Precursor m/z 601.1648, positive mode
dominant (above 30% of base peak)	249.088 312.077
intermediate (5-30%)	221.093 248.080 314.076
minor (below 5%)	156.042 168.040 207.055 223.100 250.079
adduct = [2M+Na]+
neutral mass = 289.0885
formula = C14H15N3O2S
fragments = 248.080 C13H11N3NaO+
smiles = Cc1cnc(C(=O)Nc2ccccc2CS(C)=O)cn1
instrument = Bruker timsTOF Pro 2
collision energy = stepped 20/40/60 eV
ccs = 237.6
